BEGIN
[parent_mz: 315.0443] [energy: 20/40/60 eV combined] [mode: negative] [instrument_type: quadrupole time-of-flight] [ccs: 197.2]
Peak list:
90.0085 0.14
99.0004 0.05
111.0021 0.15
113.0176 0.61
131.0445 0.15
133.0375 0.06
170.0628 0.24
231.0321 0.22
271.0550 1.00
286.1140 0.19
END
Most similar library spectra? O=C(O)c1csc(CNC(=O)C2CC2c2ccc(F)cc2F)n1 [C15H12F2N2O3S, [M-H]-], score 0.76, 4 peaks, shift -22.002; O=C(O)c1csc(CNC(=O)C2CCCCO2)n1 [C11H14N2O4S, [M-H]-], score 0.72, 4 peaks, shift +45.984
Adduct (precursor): [M-H]-
So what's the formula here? C15H12N2O4S
Write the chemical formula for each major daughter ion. 271.0550 C14H11N2O2S-, 170.0628 C11H8NO-, 113.0176 C4H5N2S-, 111.0021 C4H3N2S-
What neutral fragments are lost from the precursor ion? CO2 (carbon dioxide) to 271.0550
Translate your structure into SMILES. c1ccc2c(C)c(C(=O)NCc3nc(C(=O)O)cs3)oc2c1
